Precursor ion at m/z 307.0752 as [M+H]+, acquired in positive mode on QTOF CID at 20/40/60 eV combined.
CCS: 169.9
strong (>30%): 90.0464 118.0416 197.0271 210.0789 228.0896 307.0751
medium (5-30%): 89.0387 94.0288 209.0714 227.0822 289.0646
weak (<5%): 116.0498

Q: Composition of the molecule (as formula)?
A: C14H14N2O4S
Q: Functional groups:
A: amide, sulfone, benzene ring, pyridine
Q: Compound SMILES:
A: CS(=O)(=O)Cc1cccc(C(=O)Nc2ncccc2O)c1
